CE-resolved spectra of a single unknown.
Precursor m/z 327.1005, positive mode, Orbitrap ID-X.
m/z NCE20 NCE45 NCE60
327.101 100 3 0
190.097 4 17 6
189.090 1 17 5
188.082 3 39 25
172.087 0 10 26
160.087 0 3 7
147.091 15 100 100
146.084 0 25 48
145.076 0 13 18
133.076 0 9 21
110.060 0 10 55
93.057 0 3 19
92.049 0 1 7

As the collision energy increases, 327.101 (C17H16ClN4O+) gives way to 147.091 (C9H11N2+) as the dominant ion.
1. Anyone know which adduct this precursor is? [M+H]+
2. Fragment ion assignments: 190.097 C10H12N3O+, 188.082 C10H10N3O+, 172.087 C10H10N3+, 147.091 C9H11N2+, 146.084 C9H10N2+, 145.076 C9H9N2+, 133.076 C8H9N2+
3. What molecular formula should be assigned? C17H15ClN4O
4. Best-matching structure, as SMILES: Cc1ccc2nc(C)c(C(=O)NN=Cc3cccc(Cl)c3)n2c1
